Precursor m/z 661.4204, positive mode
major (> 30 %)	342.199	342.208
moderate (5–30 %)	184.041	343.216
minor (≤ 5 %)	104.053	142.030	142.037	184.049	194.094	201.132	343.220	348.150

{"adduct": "[2M+Na]+", "formula": "C19H29NO3", "rdbe": "6", "smiles": "CCOc1ccc(C2(CNC(=O)CC(C)C)CCOCC2)cc1", "name": "N-{[4-(4-ethoxyphenyl)oxan-4-yl]methyl}-3-methylbutanamide", "instrument": "Bruker timsTOF Pro 2", "collision_energy": "60 eV", "ccs": "262.6"}
